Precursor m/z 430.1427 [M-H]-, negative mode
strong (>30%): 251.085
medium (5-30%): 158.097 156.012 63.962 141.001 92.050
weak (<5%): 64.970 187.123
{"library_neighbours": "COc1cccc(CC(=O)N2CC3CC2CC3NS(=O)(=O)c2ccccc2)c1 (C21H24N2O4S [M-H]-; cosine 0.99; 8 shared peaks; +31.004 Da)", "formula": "C21H25N3O5S", "precursor_ion": "C21H24N3O5S-", "fragments": "251.085 C12H15N2O2S-; 156.012 C6H6NO2S-; 141.001 C6H5O2S-; 92.050 C6H6N-; 63.962 O2S-", "smiles": "COc1cc(NC(=O)N2CC3CC2CC3NS(=O)(=O)c2ccccc2)cc(OC)c1", "instrument": "Orbitrap ID-X", "collision_energy": "NCE 60%"}
